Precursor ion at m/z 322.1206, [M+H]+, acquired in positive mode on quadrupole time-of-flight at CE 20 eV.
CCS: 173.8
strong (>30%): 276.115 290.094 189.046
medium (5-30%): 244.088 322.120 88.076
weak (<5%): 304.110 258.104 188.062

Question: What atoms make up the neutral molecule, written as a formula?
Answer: C15H16FN3O4
Question: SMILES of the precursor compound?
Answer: COCC(C)(NC(=O)c1ccn(-c2cccc(F)c2)n1)C(=O)O
